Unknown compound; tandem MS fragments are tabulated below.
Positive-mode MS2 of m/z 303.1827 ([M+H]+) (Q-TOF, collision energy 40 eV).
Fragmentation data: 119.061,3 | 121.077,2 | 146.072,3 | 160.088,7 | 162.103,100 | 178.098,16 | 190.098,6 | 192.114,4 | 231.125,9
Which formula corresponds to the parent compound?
C16H22N4O2
Best-matching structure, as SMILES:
CN1CCN(c2cccc(C(=O)N(C)CC3CC3)n2)CC1=O
Best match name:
N-(cyclopropylmethyl)-N-methyl-6-(4-methyl-3-oxopiperazin-1-yl)pyridine-2-carboxamide
